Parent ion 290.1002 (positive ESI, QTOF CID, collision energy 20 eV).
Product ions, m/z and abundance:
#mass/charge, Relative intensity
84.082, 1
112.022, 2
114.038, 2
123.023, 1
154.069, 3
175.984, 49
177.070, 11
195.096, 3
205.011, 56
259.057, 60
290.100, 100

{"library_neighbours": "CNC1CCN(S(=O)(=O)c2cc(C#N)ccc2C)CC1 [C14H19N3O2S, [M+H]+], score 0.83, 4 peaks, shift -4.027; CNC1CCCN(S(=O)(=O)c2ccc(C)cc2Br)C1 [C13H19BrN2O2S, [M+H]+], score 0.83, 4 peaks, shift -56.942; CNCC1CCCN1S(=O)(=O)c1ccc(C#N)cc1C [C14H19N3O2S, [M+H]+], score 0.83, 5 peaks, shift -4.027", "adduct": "[M+H]+", "neutral_mass": "289.0919", "formula": "C11H19N3O2S2", "fragments": "259.057 C10H15N2O2S2+; 205.011 C6H9N2O2S2+; 177.070 C6H13N2O2S+; 175.984 C5H6NO2S2+", "groups": "secondary amine; sulfonamide; piperidine; thiazole", "name": "1-[(2,4-dimethyl-1,3-thiazol-5-yl)sulfonyl]-N-methylpiperidin-4-amine", "smiles": "CNC1CCN(S(=O)(=O)c2sc(C)nc2C)CC1"}
